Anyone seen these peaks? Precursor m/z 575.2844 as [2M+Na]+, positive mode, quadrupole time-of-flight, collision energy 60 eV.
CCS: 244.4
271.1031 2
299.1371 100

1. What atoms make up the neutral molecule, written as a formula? C15H20N2O3
2. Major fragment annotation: 299.1371 C15H20N2NaO3+
3. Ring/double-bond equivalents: 7
